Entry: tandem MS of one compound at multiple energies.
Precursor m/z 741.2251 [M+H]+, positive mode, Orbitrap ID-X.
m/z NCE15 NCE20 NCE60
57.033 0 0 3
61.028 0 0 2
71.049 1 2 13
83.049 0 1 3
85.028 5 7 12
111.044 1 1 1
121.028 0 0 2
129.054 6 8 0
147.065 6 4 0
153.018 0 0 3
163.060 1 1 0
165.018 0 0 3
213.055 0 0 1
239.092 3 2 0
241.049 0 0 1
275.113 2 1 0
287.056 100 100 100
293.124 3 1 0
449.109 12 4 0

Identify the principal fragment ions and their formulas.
449.109 C21H21O11+; 287.056 C15H11O6+; 85.028 C4H5O2+; 71.049 C4H7O+
Give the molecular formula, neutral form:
C33H40O19
Classification:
Flavonoid glycosides
Natural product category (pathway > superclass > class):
Shikimates and Phenylpropanoids > Flavonoids > Flavonols
Canonical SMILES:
CC1OC(OCC2OC(Oc3c(-c4ccc(O)cc4)oc4cc(O)cc(O)c4c3=O)C(OC3OC(C)C(O)C(O)C3O)C(O)C2O)C(O)C(O)C1O
What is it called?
Clitorin
